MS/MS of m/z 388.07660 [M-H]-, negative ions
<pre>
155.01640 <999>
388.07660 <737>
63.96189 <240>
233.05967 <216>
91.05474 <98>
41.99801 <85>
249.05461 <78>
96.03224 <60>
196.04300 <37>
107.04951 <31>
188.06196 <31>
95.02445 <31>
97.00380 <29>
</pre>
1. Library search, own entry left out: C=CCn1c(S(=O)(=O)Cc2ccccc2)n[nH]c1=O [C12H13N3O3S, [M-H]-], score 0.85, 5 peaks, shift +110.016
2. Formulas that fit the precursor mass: C14H20F4NO3PS (+0.3 ppm), C18H16FN3O4S (-1.7 ppm), C22H8FN7 (+3.5 ppm), C12H22Cl2FN5O2S (-4.2 ppm); 82 CHNOPSFCl formulas within 5 ppm
3. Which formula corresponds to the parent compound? C18H16FN3O4S
4. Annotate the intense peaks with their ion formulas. 96.03224 C4H4N2O-, 95.02445 C4H3N2O-, 91.05474 C7H7-, 63.96189 O2S-, 41.99801 CNO-
5. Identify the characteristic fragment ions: 41.99801 = cyanate
6. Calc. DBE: 12
7. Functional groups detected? amide; benzene ring; imidazole; aryl fluoride
8. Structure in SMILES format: Cc1ccc(S(=O)(=O)n2ccn(CC(=O)Nc3cccc(F)c3)c2=O)cc1
9. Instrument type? Orbitrap ID-X
10. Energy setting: NCE 20/30/60 merged
